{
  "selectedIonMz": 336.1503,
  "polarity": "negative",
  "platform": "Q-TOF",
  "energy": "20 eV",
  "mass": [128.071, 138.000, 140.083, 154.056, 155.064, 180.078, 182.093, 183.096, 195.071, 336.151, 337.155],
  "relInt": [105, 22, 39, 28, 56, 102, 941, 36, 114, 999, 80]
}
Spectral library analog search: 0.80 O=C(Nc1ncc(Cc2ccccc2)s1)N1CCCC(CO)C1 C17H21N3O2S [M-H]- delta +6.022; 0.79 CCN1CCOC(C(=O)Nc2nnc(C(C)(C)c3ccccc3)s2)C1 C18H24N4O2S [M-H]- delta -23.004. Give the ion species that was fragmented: [M-H]-. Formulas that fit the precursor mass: C15H23N5O2S (+1.0 ppm), C13H25FN3O4P (+2.7 ppm), C13H28N3O3PS (-3.9 ppm), C14H27NO6S (+4.9 ppm), C12H27N5O2S2 (-9.0 ppm); 38 CHNOPSFCl formulas within 10 ppm. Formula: C15H23N5O2S. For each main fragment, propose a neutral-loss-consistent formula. 195.071 C8H11N4S-; 128.071 C6H10NO2-. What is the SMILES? CC(C)(C)c1cn2nc(NCCC(=O)N3CCOCC3)sc2n1.
